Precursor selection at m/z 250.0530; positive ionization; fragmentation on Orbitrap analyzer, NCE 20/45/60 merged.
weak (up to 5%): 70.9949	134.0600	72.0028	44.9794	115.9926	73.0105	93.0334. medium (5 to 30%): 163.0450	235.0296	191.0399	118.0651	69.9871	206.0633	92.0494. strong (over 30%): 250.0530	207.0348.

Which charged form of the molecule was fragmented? [M+H]+. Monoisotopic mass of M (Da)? 249.0460. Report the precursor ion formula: C12H12NO3S+. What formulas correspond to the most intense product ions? 235.0296 C11H9NO3S+; 207.0348 C10H9NO2S+; 206.0633 C11H12NOS+; 191.0399 C10H9NOS+; 163.0450 C9H9NS+. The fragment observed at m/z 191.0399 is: C10H9NOS+. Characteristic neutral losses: CH3 (a methyl radical) to 235.0296, CO2 (carbon dioxide) to 206.0633. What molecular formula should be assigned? C12H11NO3S. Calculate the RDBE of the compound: 8. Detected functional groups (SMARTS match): carboxylic acid; methoxy; benzene ring; thiazole. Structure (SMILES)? OC(=O)c1sc(-c2cccc(OC)c2)nc1C.
